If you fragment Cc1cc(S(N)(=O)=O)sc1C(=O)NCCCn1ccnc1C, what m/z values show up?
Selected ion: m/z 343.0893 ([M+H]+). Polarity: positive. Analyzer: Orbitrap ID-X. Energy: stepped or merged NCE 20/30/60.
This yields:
high (above 30% of base peak): [83.060 [C4H7N2+] 203.978 [C6H6NO3S2+] 261.036 [C9H13N2O3S2+] 343.089 [C13H19N4O3S2+]]
mid (5-30%): [122.990 [C6H3OS+] 186.952 [C6H3O3S2+]]
low (below 5%): [94.995 [C5H3S+] 158.957 [C5H3O2S2+] 168.941 [C6HO2S2+]]
